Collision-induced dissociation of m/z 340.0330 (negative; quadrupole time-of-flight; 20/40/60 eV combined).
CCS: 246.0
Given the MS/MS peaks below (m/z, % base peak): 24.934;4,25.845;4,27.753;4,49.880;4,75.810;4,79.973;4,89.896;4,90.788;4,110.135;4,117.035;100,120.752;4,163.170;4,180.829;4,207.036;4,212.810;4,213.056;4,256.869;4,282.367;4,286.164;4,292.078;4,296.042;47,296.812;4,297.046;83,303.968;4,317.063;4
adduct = [M-H]-
candidate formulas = C14H15NO5S2 (+3.3 ppm), C9H16ClN5O3S2 (+5.8 ppm), C14H16ClN3OS2 (-6.0 ppm); 107 CHNOPSFCl formulas within 10 ppm
formula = C14H15NO5S2
fragments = 296.042 C13H14NO3S2-; 207.036 C10H9NO2S-; 117.035 C8H5O-
neutral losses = CO2 (carbon dioxide) to 296.042
smiles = Cc1c(C(=O)O)oc2ccc(S(=O)(=O)N3CCSCC3)cc12
